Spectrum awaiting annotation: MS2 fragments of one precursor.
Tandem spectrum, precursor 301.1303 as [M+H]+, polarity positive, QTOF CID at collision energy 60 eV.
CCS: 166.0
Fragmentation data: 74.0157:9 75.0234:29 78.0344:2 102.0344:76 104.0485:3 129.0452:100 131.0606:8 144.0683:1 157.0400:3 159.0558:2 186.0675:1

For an [M+H]+ ion, the uncharged species has mass 301.1303 - 1.0073 = 300.1230 Da.
Of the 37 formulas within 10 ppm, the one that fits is C15H16N4O3 (+2.6 ppm, RDBE 10).
Sub-formulas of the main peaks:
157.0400 C9H5N2O+, loss of C6H12N2O2
131.0606 C8H7N2+, loss of C7H10N2O3
129.0452 C8H5N2+, loss of C7H12N2O3
In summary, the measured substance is CNC(=O)C1CN(C(=O)c2ccnc3ccncc23)CCO1, of composition C15H16N4O3.
